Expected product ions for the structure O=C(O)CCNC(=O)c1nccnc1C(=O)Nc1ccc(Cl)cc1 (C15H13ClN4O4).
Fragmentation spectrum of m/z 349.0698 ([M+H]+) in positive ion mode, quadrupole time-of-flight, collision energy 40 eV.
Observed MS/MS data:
79.0301 11
136.0510 4 C6H6N3O+
150.0306 5 C6H4N3O2+
162.0305 100 C7H4N3O2+
176.0460 3 C8H6N3O2+
197.0585 2
204.0381 13
214.0180 4 C11H5ClN3+
216.0329 3 C11H7ClN3+
232.0285 14 C11H7ClN3O+
259.0385 3 C12H8ClN4O+
260.0224 25 C12H7ClN3O2+
